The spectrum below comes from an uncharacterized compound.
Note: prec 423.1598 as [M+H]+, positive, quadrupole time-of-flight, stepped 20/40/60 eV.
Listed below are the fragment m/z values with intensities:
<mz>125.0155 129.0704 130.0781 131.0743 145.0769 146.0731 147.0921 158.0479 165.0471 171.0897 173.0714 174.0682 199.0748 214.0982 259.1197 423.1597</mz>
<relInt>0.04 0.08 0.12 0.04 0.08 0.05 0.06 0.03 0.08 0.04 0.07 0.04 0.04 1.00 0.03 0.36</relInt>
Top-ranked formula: C23H23ClN4O2. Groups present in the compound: amide, benzene ring, pyrazole, aryl chloride. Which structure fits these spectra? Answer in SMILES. Cc1ccc(-n2nc(C)cc2NC(=O)C(=O)NC(c2ccc(Cl)cc2)C2CC2)cc1.
